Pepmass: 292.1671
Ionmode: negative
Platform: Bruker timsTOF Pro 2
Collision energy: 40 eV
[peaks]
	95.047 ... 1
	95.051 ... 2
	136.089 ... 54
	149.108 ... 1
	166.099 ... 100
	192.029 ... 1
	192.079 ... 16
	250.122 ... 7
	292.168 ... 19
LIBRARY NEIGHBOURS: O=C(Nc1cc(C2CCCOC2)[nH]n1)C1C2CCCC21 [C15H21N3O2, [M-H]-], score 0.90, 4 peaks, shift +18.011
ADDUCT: [M-H]-
NEUTRAL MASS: 293.1739
FORMULA: C15H23N3O3
SMILES: CC1CC(C)C(C(=O)Nc2cc(C3CCCOC3)[nH]n2)O1
